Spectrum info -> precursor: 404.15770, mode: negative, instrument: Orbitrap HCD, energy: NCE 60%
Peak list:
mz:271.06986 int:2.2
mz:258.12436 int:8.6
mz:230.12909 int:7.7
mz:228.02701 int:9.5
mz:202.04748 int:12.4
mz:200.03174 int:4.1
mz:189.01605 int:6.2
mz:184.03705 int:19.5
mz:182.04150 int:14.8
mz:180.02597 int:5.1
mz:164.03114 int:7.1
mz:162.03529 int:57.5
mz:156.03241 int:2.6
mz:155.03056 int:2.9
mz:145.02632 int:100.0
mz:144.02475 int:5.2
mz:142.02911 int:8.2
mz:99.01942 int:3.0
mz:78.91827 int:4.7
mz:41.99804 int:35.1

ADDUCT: [M-H]-
CANDIDATE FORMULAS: C13H30Cl2FN7S (+1.3 ppm), C12H29Cl2N7O4 (-2.1 ppm), C21H22F3N3O2 (-3.5 ppm), C12H24F4N7O2P (-3.8 ppm); 58 CHNOPSFCl formulas within 5 ppm
FORMULA: C21H22F3N3O2
FRAGMENTS: 258.12436 C14H16N3O2-, 184.03705 C9H5F3N-, 145.02632 C7H4F3-, 142.02911 C9H4NO-, 41.99804 CNO-
SMILES: c1c(C(=O)NCC(=O)NC2CCN(Cc3ccccc3)C2)cccc1C(F)(F)F
